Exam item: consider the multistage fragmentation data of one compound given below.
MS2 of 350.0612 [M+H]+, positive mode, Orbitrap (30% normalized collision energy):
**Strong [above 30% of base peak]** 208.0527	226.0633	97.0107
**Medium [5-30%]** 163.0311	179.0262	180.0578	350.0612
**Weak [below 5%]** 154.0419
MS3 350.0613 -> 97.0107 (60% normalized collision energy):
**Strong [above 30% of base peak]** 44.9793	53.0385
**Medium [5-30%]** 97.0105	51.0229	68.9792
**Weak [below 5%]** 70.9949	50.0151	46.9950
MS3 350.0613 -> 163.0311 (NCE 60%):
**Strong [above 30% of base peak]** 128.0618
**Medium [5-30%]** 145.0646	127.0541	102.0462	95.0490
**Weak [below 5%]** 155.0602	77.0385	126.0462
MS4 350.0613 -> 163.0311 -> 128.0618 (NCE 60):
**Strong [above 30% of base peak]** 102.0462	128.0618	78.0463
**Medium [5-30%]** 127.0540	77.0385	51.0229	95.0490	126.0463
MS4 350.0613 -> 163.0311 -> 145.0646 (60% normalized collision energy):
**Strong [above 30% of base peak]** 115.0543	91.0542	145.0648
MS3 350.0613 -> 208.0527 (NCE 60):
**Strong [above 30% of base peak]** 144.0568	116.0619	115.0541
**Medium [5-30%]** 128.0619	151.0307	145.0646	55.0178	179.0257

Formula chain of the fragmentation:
C17H17ClNO3S+ -(C12H12ClNO3)-> C5H5S+
C17H17ClNO3S+ -(C7H9NO3S)-> C10H8Cl+ -(Cl)-> C10H8+
C17H17ClNO3S+ -(C6H6O2S)-> C11H11ClNO+
Q: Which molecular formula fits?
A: C17H16ClNO3S
Q: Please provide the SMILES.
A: O=C(O)C1CN(C(=O)Cc2ccsc2)CC1c1ccc(Cl)cc1
Q: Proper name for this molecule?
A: (3S,4R)-4-(4-chlorophenyl)-1-[2-(thiophen-3-yl)acetyl]pyrrolidine-3-carboxylic acid
